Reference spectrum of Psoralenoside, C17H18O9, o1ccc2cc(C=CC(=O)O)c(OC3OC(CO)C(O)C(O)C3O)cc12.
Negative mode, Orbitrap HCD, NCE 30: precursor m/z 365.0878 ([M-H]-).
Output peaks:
SMALL PEAKS (below 5%): 71.013; 101.024; 113.024. MID-SIZE PEAKS (5-30%): 59.013; 89.024. BIG PEAKS (above 30% of base peak): 159.044; 203.034.
